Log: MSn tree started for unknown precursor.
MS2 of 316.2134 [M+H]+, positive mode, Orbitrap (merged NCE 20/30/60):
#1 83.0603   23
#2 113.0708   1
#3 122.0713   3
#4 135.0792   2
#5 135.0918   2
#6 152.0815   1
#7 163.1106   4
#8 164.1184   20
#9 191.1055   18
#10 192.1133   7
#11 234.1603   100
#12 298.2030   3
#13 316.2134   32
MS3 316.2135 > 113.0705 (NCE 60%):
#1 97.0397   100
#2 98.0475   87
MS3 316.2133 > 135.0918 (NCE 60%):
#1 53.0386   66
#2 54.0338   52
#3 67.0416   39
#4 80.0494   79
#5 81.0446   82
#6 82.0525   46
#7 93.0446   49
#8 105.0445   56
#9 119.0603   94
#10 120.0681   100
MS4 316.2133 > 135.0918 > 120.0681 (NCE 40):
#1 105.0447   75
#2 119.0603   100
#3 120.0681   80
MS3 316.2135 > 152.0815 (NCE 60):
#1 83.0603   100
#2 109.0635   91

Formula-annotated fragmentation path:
C17H26N5O+ -(C12H17N3)-> C5H9N2O+
C17H26N5O+ -(C9H15N3O)-> C8H11N2+ -(CH3)-> C7H8N2+
C17H26N5O+ -(C10H16N2)-> C7H10N3O+
Q: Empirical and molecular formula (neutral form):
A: C17H25N5O
Q: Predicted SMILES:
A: CC(C)Cc1cc(N2CCC(O)(c3nccn3C)CC2)ncn1
